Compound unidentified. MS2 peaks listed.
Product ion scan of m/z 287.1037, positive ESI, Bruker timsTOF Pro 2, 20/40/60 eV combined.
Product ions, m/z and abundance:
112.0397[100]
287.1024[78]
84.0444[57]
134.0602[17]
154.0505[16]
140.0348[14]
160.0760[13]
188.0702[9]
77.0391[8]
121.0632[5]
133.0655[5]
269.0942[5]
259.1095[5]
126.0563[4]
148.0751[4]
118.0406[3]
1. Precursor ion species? [M+H]+
2. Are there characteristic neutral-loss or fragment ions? 77.0391 = phenyl
3. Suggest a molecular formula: C15H14N2O4
4. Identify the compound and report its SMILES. c1cc(-c2cc(CN3C(=O)CCC3=O)on2)ccc1OC
